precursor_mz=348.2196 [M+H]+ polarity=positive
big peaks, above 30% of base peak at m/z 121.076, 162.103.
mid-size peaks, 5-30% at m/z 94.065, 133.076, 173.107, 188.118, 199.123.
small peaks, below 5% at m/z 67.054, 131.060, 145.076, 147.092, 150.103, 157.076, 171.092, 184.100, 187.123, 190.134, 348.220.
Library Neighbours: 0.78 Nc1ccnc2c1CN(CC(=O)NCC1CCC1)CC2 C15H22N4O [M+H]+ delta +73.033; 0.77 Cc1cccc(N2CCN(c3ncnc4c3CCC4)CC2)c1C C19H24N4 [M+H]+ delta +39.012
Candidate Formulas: C18H26FN5O (+0.5 ppm), C17H33NO4S (-2.0 ppm), C21H25N5 (+3.8 ppm), C17H30FNO5 (+4.4 ppm), C17H31ClFN3O (-4.7 ppm); 11 CHNOPSFCl formulas within 5 ppm
Formula: C21H25N5
Fragments: 162.103 C9H12N3+, 133.076 C8H9N2+, 121.076 C7H9N2+
Smiles: n1(C2CN(c3nc(C)nc4c3CCC4)C2)c(C(C)C)nc2ccccc21
Instrument: Orbitrap ID-X
Collision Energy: 60% (normalized)
